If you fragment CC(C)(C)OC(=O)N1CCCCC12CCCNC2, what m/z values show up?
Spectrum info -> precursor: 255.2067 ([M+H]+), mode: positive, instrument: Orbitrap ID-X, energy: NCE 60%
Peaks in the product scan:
'155.154' '25' C9H19N2+ | '138.128' '100' C9H16N+ | '110.096' '9' C7H12N+ | '96.080' '6' C6H10N+ | '93.070' '4' C7H9+ | '79.054' '3' C6H7+ | '72.080' '5' C4H10N+ | '70.065' '3' C4H8N+ | '67.054' '3' C5H7+ | '57.070' '2' C4H9+
